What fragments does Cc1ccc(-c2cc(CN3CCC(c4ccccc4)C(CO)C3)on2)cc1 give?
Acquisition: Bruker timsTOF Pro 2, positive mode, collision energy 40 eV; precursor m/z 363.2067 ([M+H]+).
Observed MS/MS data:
74.0613 3 "C3H8NO+",
91.0553 7 "C7H7+",
100.0766 8 "C5H10NO+",
117.0718 4 "C9H9+",
118.0660 7 "C8H8N+",
129.0702 3 "C10H9+",
143.0859 6 "C11H11+",
144.0817 37 "C10H10N+",
145.0652 2 "C10H9O+",
146.0972 6 "C10H12N+",
172.0765 46 "C11H10NO+",
174.1285 17 "C12H16N+",
186.1287 12 "C13H16N+",
204.1392 100 "C13H18NO+",
212.1075 2 "C14H14NO+",
230.1183 3 "C14H16NO2+"
